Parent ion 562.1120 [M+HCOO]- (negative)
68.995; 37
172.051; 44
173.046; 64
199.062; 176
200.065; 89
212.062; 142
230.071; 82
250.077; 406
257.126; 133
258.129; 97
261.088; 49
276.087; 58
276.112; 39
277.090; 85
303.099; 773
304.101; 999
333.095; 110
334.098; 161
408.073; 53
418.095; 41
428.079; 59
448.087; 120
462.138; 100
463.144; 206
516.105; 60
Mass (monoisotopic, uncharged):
517.1137
What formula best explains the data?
C25H14F7N5
For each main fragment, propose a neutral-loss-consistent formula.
516.105 C25H13F7N5-; 68.995 CF3-
Instrument:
Orbitrap ID-X
Which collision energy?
NCE 60
